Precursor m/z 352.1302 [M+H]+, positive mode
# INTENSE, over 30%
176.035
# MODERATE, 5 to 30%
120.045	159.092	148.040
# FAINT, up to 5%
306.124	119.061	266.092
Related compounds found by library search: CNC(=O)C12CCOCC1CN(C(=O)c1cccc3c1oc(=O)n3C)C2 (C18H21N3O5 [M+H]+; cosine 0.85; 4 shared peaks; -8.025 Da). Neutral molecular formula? C19H17N3O4. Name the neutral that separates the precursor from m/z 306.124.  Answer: CH2O2. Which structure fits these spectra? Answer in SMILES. Cn1c(=O)oc2c(C(=O)Nc3ccccc3N3CCCC3=O)cccc21. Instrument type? Bruker timsTOF Pro 2. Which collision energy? 40 eV. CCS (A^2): 182.4.
